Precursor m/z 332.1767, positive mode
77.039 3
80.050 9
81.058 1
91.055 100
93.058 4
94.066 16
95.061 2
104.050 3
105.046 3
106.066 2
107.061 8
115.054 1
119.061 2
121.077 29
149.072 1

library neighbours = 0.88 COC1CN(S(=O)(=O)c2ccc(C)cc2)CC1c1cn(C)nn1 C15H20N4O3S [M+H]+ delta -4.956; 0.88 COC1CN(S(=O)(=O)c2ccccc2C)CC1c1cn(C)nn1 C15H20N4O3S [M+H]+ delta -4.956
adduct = [M+H]+
formula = C21H21N3O
fragments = 121.077 C7H9N2+; 94.066 C6H8N+; 91.055 C7H7+
diagnostic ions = 91.055 = benzyl/tropylium; 77.039 = phenyl
smiles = c1ccc(CN(C(=O)C2CC2c2cnn(C)c2)c2ccccc2)cc1
instrument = Bruker timsTOF Pro 2
collision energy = 60 eV
ccs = 190.3
